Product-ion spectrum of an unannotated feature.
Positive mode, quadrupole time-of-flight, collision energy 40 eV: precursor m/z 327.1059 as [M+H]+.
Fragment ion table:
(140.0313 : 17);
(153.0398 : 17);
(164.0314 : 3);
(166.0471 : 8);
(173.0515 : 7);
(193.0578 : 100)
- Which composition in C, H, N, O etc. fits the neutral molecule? C17H12F2N4O
- What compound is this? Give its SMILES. C(c1ccn(-c2c(F)cccc2F)n1)n1ccc(C)c(C#N)c1=O
